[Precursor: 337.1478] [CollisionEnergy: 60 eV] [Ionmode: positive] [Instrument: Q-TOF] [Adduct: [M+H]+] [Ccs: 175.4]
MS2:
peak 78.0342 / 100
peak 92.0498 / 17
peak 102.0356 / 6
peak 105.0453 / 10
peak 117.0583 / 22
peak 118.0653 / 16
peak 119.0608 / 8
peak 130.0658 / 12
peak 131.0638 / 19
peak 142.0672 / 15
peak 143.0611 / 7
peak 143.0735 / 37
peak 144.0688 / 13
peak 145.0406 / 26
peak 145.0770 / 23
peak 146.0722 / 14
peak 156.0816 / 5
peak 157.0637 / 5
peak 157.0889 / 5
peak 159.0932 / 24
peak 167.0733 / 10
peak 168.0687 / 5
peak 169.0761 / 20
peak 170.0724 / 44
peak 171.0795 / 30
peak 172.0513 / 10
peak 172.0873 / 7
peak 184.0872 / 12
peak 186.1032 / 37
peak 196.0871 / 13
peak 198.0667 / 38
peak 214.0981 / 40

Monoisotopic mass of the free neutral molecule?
336.1398
What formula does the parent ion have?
C16H19F2N4O2+
Empirical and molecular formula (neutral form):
C16H18F2N4O2
Rings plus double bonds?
9
functional_groups:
amide; pyridine; morpholine; pyrazole
Best-matching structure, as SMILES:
CC(C)c1c(C(=O)N2CCOC(F)(F)C2)cnn1-c1ccccn1
